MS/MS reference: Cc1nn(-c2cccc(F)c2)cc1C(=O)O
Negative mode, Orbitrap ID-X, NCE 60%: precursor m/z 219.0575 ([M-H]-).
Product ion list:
[40.019, 23%]|[64.019, 9%]|[75.024, 4%]|[81.046, 3%]|[93.015, 7%]|[95.030, 11%]|[109.034, 3%]|[110.041, 3%]|[114.035, 100%]|[134.041, 74%]|[159.037, 18%]
